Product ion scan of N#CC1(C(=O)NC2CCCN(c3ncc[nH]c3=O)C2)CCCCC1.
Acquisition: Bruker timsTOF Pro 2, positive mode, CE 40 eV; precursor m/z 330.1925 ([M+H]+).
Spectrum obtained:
81.0699 10 C6H9+
108.0813 10 C7H10N+
124.0509 44 C5H6N3O+
150.0668 46 C7H8N3O+
178.0981 100 C9H12N3O+
219.1498 42 C13H19N2O+
